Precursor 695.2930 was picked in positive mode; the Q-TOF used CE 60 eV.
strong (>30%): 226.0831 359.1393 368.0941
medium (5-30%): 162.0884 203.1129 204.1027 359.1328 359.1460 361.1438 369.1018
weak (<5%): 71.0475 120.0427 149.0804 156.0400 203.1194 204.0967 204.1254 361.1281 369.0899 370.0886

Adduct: [2M+Na]+
Formula: C17H24N2O3S
Groups: amide, sulfonamide, benzene ring, piperidine
Smiles: CN(C(=O)C1CCN(S(=O)(=O)Cc2ccccc2)CC1)C1CC1
